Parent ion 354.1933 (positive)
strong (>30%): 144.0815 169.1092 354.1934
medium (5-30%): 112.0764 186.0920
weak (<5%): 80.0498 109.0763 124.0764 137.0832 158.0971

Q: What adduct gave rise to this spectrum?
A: [M+H]+
Q: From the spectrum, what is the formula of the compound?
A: C19H23N5O2
Q: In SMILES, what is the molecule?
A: COC1CN(C(=O)CCc2cn(C)c3ccccc23)CC1c1c[nH]nn1
Q: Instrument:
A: Bruker timsTOF Pro 2
Q: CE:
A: 20 eV
Q: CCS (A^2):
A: 185.9
